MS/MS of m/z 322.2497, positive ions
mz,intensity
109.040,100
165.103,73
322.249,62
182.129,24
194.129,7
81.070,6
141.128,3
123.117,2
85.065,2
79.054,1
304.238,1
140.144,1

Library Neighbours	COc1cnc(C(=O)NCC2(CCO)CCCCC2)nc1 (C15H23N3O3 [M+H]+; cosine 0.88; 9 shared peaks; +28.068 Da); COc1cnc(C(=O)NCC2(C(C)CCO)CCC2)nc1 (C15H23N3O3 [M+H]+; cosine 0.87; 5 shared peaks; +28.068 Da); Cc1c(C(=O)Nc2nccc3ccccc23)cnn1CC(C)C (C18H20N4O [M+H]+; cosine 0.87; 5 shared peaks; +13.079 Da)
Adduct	[M+H]+
Candidate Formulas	C11H31N9S (+0.3 ppm), C18H31N3O2 (+2.5 ppm), C16H36NO3P (-2.7 ppm), C17H36ClNO2 (-3.2 ppm), C13H29F2N7 (-8.8 ppm); 9 CHNOPSFCl formulas within 10 ppm
Formula	C18H31N3O2
Precursor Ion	C18H32N3O2+
Smiles	C1(CNC(=O)c2cc(C)n(C(C)CC)n2)CCCOC1C(C)C
Instrument	Bruker timsTOF Pro 2
Collision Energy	20/40/60 eV combined
Ccs	184.2
